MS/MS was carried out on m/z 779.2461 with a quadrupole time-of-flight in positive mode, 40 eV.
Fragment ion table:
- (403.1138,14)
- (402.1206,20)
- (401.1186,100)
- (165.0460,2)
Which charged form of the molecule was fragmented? [2M+Na]+. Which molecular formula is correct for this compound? C18H23ClN4OS. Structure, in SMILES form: O=C(NC1CCCN(c2ccccc2Cl)C1)N(C)Cc1nc(C)cs1.
